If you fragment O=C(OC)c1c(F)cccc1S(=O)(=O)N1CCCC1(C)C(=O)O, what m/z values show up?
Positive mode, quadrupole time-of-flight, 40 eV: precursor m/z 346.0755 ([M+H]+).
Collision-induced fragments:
67.0542 6
77.0383 3
84.0806 3
95.0294 4
95.0495 8
97.0454 7
110.0165 7
123.0246 4
125.0403 4
138.0118 20
153.0356 100
186.9867 5
201.9972 8
213.9974 6
216.9973 72
218.9942 4
